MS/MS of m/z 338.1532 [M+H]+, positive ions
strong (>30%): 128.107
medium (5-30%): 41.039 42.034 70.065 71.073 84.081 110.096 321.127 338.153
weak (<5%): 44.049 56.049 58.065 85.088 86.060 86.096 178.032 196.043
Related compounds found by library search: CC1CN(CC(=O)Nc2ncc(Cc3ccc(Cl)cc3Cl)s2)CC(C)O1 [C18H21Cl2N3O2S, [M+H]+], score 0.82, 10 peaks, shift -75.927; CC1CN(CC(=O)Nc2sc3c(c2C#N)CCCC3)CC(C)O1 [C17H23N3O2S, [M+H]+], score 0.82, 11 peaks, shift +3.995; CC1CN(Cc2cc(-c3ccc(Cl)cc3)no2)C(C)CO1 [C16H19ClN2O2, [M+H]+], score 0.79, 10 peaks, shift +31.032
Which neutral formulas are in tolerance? C16H23N3O3S (-0.3 ppm), C14H25FNO5P (+1.4 ppm), C24H19NO (-2.2 ppm), C17H16FN7 (+2.4 ppm), C18H24ClNO3 (+4.3 ppm); 23 CHNOPSFCl formulas within 5 ppm
Deduce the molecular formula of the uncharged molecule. C16H23N3O3S
Functional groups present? amide; tertiary amine; morpholine; thiophene
Resolved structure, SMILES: CC1CN(CC(=O)Nc2sc3c(c2C(N)=O)CCC3)CC(C)O1
MS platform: Orbitrap ID-X, MSn scans merged into one pseudo-MS2
Energy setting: stepped or merged NCE 20/30/40/60
